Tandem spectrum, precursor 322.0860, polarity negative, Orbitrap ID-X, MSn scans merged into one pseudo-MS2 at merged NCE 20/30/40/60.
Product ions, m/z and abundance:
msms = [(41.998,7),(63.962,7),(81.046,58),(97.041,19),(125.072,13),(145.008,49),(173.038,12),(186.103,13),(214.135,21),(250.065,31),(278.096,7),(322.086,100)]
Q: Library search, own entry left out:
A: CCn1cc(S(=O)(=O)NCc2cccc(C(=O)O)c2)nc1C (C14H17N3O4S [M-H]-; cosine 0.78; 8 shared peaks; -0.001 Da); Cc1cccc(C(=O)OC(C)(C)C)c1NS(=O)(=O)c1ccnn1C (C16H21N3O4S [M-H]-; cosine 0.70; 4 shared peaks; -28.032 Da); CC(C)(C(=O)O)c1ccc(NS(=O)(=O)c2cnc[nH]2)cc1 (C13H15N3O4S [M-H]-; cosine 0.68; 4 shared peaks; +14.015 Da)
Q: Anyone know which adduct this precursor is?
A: [M-H]-
Q: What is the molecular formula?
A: C14H17N3O4S
Q: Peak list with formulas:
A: 278.096 C13H16N3O2S-, 250.065 C11H12N3O2S-, 173.038 C6H9N2O2S-, 145.008 C4H5N2O2S-, 81.046 C4H5N2-
Q: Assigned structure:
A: CCn1cc(S(=O)(=O)NCc2ccc(C(=O)O)cc2)nc1C
Q: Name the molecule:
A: 4-[(1-ethyl-2-methyl-1H-imidazole-4-sulfonamido)methyl]benzoic acid
